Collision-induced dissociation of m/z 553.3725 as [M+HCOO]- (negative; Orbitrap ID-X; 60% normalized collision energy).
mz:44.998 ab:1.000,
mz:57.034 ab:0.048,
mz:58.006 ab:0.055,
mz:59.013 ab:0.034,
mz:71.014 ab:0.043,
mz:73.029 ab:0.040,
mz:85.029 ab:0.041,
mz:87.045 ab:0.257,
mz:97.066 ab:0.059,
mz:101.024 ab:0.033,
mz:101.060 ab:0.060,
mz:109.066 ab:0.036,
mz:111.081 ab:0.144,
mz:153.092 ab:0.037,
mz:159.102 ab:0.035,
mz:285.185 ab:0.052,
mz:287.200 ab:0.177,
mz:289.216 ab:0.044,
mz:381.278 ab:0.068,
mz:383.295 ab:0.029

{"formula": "C30H52O6", "fragments": "381.278 C26H37O2-, 287.200 C19H27O2-, 285.185 C19H25O2-, 111.081 C7H11O-, 101.060 C5H9O2-, 97.066 C6H9O-, 87.045 C4H7O2-, 58.006 C2H2O2-", "class": "Triterpenoids", "np_class": "Terpenoids > Triterpenoids > Lanostane, Tirucallane and Euphane triterpenoids", "smiles": "CC(C)(O)C(O)CCC(CO)C1CCC2(C)C3=C(CC(O)C12C)C1(C)CC(O)C(O)C(C)(C)C1CC3", "name": "Fasciculol C", "reported_from": "Hypholoma fasciculare, Hypholoma lateritium"}
